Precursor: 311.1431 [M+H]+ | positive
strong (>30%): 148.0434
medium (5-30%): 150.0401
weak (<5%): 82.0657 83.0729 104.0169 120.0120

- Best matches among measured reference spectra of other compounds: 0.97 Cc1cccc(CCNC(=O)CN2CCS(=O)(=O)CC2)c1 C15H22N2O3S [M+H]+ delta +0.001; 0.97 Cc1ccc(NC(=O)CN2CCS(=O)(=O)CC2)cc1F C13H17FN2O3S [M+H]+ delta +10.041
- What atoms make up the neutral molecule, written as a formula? C15H22N2O3S
- SMILES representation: CCN(C(=O)CN1CCS(=O)(=O)CC1)c1cccc(C)c1
- Best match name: 2-(1,1-dioxo-1lambda6-thiomorpholin-4-yl)-N-ethyl-N-(3-methylphenyl)acetamide
- Which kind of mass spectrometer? Bruker timsTOF Pro 2
- CE: 40 eV
- CCS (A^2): 178.0
